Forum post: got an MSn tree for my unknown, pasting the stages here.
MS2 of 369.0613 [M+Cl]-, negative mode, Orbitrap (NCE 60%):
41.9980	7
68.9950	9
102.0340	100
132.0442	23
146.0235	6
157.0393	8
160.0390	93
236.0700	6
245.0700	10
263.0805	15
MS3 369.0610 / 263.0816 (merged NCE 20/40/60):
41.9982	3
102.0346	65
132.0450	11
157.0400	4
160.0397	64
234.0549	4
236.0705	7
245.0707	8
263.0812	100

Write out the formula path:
C17H13ClF3N2O2-, minus CH2ClF3 gives C16H11N2O2-
{"formula": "C17H13F3N2O2", "smiles": "N#Cc1cccc(C(=O)NCC(O)(c2ccccc2)C(F)(F)F)c1"}
